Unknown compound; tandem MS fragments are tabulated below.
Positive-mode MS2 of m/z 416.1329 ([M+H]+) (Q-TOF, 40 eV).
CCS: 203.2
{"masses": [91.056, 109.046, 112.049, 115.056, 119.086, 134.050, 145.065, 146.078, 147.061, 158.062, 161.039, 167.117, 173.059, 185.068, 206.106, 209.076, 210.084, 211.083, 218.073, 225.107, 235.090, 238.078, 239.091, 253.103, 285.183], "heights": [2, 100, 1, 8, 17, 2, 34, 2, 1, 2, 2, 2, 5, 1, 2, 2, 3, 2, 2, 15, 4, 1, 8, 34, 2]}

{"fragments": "173.059 C11H9O2+, 109.046 C7H6F+", "diagnostic_ions": "109.046 = fluorobenzyl", "formula": "C22H22FNO4S", "rdbe": "12", "name": "N-(1,1-dioxo-1lambda6-thiolan-3-yl)-N-[(4-fluorophenyl)methyl]-2-(6-methyl-1-benzofuran-3-yl)acetamide", "smiles": "Cc1ccc2c(CC(=O)N(Cc3ccc(F)cc3)C3CCS(=O)(=O)C3)coc2c1"}
